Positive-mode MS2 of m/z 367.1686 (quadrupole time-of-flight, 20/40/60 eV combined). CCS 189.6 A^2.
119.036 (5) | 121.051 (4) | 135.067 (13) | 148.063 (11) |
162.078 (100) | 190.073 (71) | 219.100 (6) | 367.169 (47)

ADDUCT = [M+H]+
NEUTRAL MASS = 366.1604
CANDIDATE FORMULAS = C12H25F3N2O7 (-0.2 ppm), C19H19FN6O (+2.4 ppm), C19H27O5P (+4.7 ppm), C14H22N8O2S (+7.3 ppm); 76 CHNOPSFCl formulas within 10 ppm
FORMULA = C19H19FN6O
PRECURSOR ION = C19H20FN6O+
FRAGMENTS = 219.100 C9H11N6O+; 190.073 C8H8N5O+
SMILES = CN(CC(=O)N1CC=C(c2ccccc2F)CC1)c1ncnc2nc[nH]c12
